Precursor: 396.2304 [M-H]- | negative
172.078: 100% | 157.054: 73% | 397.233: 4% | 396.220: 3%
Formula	C23H31N3O3
Precursor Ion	C23H30N3O3-
Smiles	COc1ccc2nc(C)c(C(=O)NCC3(N4CCOCC4)CCCCC3)cc2c1
Instrument	Bruker timsTOF Pro 2
Collision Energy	40 eV
Ccs	206.7
